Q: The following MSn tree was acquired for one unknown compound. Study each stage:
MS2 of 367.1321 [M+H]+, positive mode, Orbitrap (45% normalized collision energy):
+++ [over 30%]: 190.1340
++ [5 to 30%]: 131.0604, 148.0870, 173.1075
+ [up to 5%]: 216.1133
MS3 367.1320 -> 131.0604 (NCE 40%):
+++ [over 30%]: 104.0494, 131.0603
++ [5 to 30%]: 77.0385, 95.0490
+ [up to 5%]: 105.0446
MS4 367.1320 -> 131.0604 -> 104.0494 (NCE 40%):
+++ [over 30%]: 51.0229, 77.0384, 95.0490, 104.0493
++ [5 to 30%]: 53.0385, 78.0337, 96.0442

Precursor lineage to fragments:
C20H20ClN4O+ -(C12H13ClN2O)-> C8H7N2+ -(CHN)-> C7H6N+
Formula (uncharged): C20H19ClN4O
Structure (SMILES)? CCCn1cnc2cc(CNC(=O)c3cc4cc(Cl)ccc4[nH]3)ccc21
Best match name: 5-CHLORO-N-[(1-PROPYL-1H-1,3-BENZODIAZOL-5-YL)METHYL]-1H-INDOLE-2-CARBOXAMIDE
